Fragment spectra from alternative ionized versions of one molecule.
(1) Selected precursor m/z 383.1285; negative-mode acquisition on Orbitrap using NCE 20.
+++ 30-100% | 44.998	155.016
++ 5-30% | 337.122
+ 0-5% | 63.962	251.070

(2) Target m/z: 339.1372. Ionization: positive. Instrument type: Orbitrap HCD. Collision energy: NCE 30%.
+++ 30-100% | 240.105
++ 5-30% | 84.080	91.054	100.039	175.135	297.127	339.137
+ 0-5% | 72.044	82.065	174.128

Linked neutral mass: 338.1303 from 383.1285 as [M+HCOO]-, 338.1299 from 339.1372 as [M+H]+
Which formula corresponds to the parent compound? C16H22N2O4S. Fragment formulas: from the [M+H]+ precursor, 297.127 C14H21N2O3S+; 240.105 C12H18NO2S+; 100.039 C4H6NO2+; 91.054 C7H7+; 84.080 C5H10N+. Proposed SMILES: CC(=O)NCC(=O)N1CCC(S(=O)(=O)Cc2ccccc2)CC1.
